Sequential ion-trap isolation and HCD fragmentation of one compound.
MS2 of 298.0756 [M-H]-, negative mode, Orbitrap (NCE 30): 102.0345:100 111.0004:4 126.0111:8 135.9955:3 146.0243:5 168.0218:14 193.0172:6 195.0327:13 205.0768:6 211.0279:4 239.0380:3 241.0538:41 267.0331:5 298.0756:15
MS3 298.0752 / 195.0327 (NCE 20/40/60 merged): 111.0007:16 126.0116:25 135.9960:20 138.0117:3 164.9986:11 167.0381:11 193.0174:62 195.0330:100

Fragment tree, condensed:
C16H13ClN3O-, minus C7H5N gives C9H8ClN2O-
1. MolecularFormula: C16H14ClN3O
2. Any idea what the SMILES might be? CNC(=O)c1cc(Cl)ccc1NCc1ccc(C#N)cc1
